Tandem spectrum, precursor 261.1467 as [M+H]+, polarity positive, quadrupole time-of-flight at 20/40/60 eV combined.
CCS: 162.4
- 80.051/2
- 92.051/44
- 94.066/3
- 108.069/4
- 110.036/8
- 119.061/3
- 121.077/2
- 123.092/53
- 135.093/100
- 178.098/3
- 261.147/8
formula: C12H16N6O
precursor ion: C12H17N6O+
smiles: CN(C)c1ncccc1CNC(=O)Nc1cn[nH]c1
